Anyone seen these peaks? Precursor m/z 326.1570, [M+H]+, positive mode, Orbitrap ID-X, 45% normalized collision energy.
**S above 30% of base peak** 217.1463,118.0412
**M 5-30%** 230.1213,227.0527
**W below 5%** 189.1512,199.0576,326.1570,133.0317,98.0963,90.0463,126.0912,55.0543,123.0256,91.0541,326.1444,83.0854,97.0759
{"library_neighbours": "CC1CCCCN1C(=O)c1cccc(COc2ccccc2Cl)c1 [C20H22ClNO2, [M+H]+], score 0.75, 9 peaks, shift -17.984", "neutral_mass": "325.1500", "formula": "C20H23NOS", "fragments": "227.0527 C14H11OS+; 217.1463 C14H19NO+; 199.0576 C13H11S+; 189.1512 C13H19N+; 118.0412 C8H6O+; 98.0963 C6H12N+; 90.0463 C7H6+", "class": "Benzene and substituted derivatives / Benzoic acids and derivatives", "smiles": "O=C(c1ccc(CSc2ccccc2)cc1)N1CCCCCC1"}
